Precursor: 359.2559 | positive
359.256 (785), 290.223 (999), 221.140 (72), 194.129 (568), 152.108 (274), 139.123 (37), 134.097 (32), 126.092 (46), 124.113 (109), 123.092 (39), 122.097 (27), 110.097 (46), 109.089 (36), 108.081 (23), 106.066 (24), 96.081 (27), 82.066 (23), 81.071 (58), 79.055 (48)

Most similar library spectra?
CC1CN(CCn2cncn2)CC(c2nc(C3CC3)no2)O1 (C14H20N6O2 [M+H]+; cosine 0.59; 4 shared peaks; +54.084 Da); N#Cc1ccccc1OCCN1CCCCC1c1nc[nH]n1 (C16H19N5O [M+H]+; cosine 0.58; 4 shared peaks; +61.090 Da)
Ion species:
[M+H]+
Possible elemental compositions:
C11H32ClFN10 (+0.6 ppm), C21H33F3O (+0.8 ppm), C19H30N6O (+1.4 ppm); 19 CHNOPSFCl formulas within 10 ppm
Anyone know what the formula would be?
C19H30N6O
Major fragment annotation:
290.223 C17H28N3O+, 194.129 C10H16N3O+, 124.113 C8H14N+
Structure, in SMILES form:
c1ncn(CCN2CCCC(Cc3nc(C4CCCCCC4)no3)C2)n1
Instrument:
Bruker timsTOF Pro 2
CE:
stepped 20/40/60 eV
Collision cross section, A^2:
187.5
